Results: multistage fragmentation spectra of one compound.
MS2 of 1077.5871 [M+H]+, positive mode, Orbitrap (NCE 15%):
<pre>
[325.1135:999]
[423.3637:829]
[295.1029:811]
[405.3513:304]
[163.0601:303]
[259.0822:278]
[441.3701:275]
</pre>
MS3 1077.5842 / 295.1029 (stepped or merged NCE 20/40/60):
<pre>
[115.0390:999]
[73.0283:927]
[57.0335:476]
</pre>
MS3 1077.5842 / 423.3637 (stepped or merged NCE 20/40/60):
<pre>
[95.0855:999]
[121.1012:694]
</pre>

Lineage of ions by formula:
C53H89O22+, minus C42H70O13 gives C11H19O9+
Q: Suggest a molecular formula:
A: C53H88O22
Q: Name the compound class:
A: Prenol lipids / Terpene glycosides
Q: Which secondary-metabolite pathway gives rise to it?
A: Terpenoids / Triterpenoids / Oleanane triterpenoids
Q: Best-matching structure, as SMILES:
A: CC1(C)CCC2(COC3OC(CO)C(O)C(O)C3O)C(O)CC3(C)C(=CCC4C5(C)CCC(OC6OC(COC7OC(COC8OCC(O)C(O)C8O)C(O)C(O)C7O)C(O)C(O)C6O)C(C)(C)C5CCC43C)C2C1
Q: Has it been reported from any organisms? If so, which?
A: Gymnema sylvestre
